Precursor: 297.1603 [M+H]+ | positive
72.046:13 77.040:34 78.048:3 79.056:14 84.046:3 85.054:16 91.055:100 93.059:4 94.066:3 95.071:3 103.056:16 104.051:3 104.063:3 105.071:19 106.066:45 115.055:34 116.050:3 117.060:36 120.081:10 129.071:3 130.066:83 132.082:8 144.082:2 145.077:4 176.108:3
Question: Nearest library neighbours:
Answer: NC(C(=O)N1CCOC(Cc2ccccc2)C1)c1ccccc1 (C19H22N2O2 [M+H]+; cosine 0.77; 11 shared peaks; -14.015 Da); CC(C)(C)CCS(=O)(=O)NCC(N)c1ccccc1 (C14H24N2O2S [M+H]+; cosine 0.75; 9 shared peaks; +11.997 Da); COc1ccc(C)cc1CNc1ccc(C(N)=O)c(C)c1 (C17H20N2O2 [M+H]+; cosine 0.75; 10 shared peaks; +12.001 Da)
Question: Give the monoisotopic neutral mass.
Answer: 296.1525
Question: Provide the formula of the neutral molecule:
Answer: C18H20N2O2
Question: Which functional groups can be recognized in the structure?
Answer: amide; tertiary amine; benzene ring; morpholine
Question: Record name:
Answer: N-phenyl-2-(3-phenylmorpholin-4-yl)acetamide
Question: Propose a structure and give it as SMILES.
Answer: O=C(CN1CCOCC1c1ccccc1)Nc1ccccc1
Question: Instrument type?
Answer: Bruker timsTOF Pro 2
Question: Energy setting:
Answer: 60 eV
Question: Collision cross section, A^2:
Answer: 168.2
